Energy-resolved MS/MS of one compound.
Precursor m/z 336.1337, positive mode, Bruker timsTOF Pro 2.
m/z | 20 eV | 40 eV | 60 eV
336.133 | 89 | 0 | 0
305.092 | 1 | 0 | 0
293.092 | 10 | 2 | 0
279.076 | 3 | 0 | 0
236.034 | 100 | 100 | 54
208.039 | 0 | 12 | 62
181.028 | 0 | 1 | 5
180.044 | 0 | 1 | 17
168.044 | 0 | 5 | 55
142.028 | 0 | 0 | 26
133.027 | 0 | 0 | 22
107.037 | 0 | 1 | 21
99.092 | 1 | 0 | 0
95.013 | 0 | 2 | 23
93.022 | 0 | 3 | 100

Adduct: [M+H]+
Formula: C14H17F4N3O2
Smiles: C1CN(C)CCN1C(=O)c1ccc(OCC(F)(F)C(F)F)nc1
